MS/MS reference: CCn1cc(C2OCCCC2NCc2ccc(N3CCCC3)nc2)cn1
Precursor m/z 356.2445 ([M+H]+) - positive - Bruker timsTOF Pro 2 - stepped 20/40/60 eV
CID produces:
68.0499:9[C4H6N+] 70.0655:2[C4H8N+] 99.0916:13[C5H11N2+] 106.0647:5[C7H8N+] 107.0611:8[C6H7N2+] 109.0771:3[C6H9N2+] 110.0606:20[C6H8NO+] 121.0766:3[C7H9N2+] 133.0761:14[C8H9N2+] 134.0979:6[C9H12N+] 147.0927:9[C9H11N2+] 149.1086:14[C9H13N2+] 161.1077:65[C10H13N2+] 163.1235:64[C10H15N2+] 208.1447:58[C11H18N3O+] 356.2452:100[C20H30N5O+]
Ion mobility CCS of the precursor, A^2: 186.7
